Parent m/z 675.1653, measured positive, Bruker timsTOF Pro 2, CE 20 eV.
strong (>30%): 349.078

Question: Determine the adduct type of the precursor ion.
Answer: [2M+Na]+
Question: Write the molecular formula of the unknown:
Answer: C15H13F3N2O3
